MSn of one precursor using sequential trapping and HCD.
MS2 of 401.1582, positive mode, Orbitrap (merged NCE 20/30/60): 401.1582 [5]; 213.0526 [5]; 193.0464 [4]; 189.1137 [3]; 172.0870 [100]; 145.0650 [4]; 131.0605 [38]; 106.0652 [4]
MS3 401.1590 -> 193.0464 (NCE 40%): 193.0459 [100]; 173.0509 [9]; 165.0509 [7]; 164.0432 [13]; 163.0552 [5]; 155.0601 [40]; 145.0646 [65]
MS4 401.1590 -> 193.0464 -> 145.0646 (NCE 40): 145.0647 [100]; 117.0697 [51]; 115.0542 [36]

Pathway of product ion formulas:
C21H20F3N4O+ -(C10H13FN4)-> C11H7F2O+
1. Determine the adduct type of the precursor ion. [M+H]+
2. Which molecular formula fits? C21H19F3N4O
3. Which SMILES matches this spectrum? Cc1nc(C(NC(=O)C2CC2c2ccc(C(F)(F)F)cc2)c2ccccc2)n[nH]1
4. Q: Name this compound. N-[(5-methyl-1H-1,2,4-triazol-3-yl)(phenyl)methyl]-2-[4-(trifluoromethyl)phenyl]cyclopropane-1-carboxamide
